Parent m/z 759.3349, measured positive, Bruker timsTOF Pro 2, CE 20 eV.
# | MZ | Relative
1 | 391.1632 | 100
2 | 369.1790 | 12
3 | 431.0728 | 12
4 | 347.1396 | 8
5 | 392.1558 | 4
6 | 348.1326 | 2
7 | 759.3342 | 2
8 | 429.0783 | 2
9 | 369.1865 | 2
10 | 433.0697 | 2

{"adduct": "[2M+Na]+", "neutral_mass": "368.1736", "formula": "C21H24N2O4", "precursor_ion": "C42H48N4NaO8+", "name": "2-ethoxy-N-[1-(2-ethyl-3-oxo-3,4-dihydro-2H-1,4-benzoxazin-7-yl)ethyl]benzamide", "smiles": "c1c(C(C)NC(=O)c2ccccc2OCC)ccc2c1OC(CC)C(=O)N2"}
